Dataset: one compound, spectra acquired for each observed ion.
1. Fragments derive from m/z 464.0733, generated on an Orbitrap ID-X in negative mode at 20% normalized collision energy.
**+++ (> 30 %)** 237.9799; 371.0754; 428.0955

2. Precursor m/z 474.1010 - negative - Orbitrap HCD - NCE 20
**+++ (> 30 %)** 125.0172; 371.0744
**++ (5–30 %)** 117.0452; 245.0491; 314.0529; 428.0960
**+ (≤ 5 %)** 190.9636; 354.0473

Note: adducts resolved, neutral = 429.1039 from 464.0733 as [M+Cl]-, 429.1028 from 474.1010 as [M+HCOO]-.
1. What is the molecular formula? C18H19N7O2S2
2. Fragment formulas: from the [M+Cl]- precursor, 428.0955 C18H18N7O2S2-, 371.0754 C16H15N6OS2-
3. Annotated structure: CNC(=O)NC(=O)CSc1nnc(CSc2ccc(C)nn2)n1-c1ccccc1
